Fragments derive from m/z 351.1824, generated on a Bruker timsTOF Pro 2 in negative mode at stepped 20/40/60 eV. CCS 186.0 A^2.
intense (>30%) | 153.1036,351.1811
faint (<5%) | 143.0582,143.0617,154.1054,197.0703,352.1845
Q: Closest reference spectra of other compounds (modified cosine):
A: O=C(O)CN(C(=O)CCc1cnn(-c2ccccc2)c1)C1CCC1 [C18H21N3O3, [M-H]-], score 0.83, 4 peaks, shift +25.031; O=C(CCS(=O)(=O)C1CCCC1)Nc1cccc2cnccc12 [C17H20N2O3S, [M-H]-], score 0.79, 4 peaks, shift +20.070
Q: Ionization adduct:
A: [M-H]-
Q: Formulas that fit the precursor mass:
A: C20H24N4O2 (-0.7 ppm), C14H30Cl2N6 (-3.5 ppm), C10H25FN10OS (-5.9 ppm); 36 CHNOPSFCl formulas within 10 ppm
Q: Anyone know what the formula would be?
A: C20H24N4O2
Q: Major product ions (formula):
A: 153.1036 C8H13N2O-
Q: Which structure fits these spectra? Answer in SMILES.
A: O=C(NC1CC1)C1CCCN1C(=O)CCc1cnn(-c2ccccc2)c1
